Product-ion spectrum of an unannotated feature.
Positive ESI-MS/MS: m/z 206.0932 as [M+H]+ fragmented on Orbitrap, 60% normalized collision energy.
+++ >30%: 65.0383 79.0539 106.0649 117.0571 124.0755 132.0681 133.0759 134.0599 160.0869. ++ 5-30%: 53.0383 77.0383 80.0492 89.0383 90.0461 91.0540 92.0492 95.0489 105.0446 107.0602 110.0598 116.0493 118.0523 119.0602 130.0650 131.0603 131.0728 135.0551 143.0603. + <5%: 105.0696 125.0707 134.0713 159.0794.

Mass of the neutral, [M+H]+ basis: 206.0932 - 1.0073 = 205.0859 Da
Candidates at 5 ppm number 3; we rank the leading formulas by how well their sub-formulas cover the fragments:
C10H11N3O2 +3.9 ppm, 100%
C7H12FN3O3 -1.7 ppm, 28%
C8H16NO3P -4.2 ppm, 27%
m/z 160.0869: C9H10N3+ (C10H11N3O2); unassigned (C7H12FN3O3).
In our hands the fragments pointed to C10H11N3O2: +3.9 ppm, RDBE 7.
Interpreting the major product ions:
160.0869 C9H10N3+, loss of formic acid (or H2O + CO) (CH2O2)
159.0794 C9H9N3+, loss of CH3O2
143.0603 C9H7N2+, loss of CH5NO2
134.0713 C7H8N3+, loss of C3H4O2
131.0603 C8H7N2+, loss of C2H5NO2
Interpreted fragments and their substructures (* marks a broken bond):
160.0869 *Cn1nc(C)c2cc(C)cnc21
159.0794 *Cn1nc(C)c2cc(C)cnc21
Best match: Cc1cnc2c(c1)c(C)nn2CC(=O)O [C10H11N3O2]
